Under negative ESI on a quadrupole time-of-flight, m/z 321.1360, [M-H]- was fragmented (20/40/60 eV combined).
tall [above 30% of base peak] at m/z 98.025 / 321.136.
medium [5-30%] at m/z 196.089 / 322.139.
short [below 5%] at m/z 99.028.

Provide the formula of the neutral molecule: C18H18N4O2
Resolved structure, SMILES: Cc1cc(C)c2ncc(C#N)c(NCCN3C(=O)CCC3=O)c2c1
